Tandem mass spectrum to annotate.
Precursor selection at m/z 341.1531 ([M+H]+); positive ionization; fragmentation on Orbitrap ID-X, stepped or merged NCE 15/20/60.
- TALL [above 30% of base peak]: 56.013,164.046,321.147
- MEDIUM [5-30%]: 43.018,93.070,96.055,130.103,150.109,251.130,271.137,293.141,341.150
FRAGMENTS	321.147 C14H18FN6O2+; 130.103 C7H13FN+; 56.013 C2H2NO+
NEUTRAL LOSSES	FH (hydrogen fluoride) to 321.147
FORMULA	C14H18F2N6O2
SMILES	Cc1nc(Cn2cc(C(=O)NCC3CCC(F)(F)CC3)nn2)no1
NAME	N-[(4,4-difluorocyclohexyl)methyl]-1-[(5-methyl-1,2,4-oxadiazol-3-yl)methyl]-1H-1,2,3-triazole-4-carboxamide
